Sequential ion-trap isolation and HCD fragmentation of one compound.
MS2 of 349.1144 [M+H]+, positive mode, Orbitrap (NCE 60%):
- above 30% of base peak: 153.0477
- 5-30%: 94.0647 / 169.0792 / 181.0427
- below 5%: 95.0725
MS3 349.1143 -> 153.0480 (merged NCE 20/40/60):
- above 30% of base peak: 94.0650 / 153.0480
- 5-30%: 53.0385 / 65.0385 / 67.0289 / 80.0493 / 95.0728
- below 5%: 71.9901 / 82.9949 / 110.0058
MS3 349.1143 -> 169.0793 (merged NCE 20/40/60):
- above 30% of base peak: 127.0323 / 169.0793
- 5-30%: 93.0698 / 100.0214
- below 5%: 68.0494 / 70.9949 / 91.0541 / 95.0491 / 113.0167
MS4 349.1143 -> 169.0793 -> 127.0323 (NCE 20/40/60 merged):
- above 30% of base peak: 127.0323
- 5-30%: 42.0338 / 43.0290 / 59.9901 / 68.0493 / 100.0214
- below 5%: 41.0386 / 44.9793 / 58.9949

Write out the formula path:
C16H21N4OS2+ -(C9H12N2OS)-> C7H9N2S+
C16H21N4OS2+ -(C8H8N2OS)-> C8H13N2S+ -(C3H6)-> C5H7N2S+
Assigned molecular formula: C16H20N4OS2
Deduced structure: Cc1cc(C)nc(SCC(=O)Nc2nc3c(s2)CC(C)CC3)n1
Identify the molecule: 2-[(4,6-dimethyl-2-pyrimidinyl)sulfanyl]-N-(6-methyl-4,5,6,7-tetrahydro-1,3-benzothiazol-2-yl)acetamide
